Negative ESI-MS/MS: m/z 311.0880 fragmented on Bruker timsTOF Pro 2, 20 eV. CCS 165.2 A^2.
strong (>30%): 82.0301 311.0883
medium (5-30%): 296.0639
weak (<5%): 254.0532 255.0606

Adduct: [M-H]-
Neutral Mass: 312.0946
Formula: C12H11F3N6O
Precursor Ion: C12H10F3N6O-
Fragments: 296.0639 C11H7F3N6O-; 82.0301 C4H4NO-
Smiles: Cc1cc(NCc2nocc2C)n2nc(C(F)(F)F)nc2n1
